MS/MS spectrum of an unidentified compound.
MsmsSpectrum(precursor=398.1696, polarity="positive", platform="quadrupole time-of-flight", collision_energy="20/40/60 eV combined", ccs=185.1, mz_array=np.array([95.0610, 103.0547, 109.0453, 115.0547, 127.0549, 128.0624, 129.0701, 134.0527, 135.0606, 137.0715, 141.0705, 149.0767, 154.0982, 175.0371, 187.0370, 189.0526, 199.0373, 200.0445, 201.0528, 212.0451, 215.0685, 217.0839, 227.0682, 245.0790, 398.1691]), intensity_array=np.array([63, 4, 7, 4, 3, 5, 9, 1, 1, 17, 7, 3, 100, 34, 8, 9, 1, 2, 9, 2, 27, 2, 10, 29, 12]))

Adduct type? [M+H]+
Seeing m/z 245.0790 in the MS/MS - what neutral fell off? C7H11N3O
Neutral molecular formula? C19H22F3N3O3
Count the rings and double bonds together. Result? 9
Substructures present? amide, benzene ring, pyrazole, trifluoromethyl
Best-matching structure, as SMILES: C1CC(NC(=O)CCc2cnn(C)c2)(c2cccc(OC(F)(F)F)c2)CCO1
